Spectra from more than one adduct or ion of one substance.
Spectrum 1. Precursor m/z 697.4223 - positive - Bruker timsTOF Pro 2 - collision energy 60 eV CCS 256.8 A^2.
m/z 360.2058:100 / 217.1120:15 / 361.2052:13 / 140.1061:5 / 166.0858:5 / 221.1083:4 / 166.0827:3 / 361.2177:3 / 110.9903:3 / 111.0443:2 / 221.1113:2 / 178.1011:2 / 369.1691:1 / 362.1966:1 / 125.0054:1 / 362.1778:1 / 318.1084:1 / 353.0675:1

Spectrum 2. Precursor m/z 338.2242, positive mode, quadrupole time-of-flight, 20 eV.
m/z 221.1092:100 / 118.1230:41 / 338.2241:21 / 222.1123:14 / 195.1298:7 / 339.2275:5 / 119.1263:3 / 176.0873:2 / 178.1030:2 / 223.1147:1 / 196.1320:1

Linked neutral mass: 337.2165 from 697.4223 as [2M+Na]+, 337.2169 from 338.2242 as [M+H]+
1. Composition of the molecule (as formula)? C18H28FN3O2
2. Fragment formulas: from the [M+H]+ precursor, 221.1092 C12H14FN2O+; 195.1298 C11H16FN2+; 118.1230 C6H16NO+
3. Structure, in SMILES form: CC(C)CC(CO)NC(=O)NCC1CCN(c2ccc(F)cc2)C1
